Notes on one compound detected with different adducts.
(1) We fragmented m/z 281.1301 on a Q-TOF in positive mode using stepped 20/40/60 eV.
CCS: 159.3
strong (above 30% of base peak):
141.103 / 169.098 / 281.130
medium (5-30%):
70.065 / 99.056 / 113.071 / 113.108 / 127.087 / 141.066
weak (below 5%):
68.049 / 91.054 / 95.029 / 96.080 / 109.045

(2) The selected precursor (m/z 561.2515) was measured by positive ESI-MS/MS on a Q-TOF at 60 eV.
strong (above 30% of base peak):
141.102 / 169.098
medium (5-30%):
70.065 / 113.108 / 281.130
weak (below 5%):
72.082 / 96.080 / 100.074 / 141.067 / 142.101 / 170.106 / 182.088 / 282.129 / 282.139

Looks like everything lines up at 280.1228 from 281.1301 as [M+H]+; 280.1221 from 561.2515 as [2M+H]+ neutral.
Which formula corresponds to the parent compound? C14H17FN2O3
Q: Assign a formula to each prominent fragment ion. from the [2M+H]+ precursor, 281.130 C14H18FN2O3+, 141.102 C7H13N2O+, 113.108 C6H13N2+, 96.080 C6H10N+, 70.065 C4H8N+
Which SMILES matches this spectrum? CCN1CCN(CCOc2ccccc2F)C(=O)C1=O
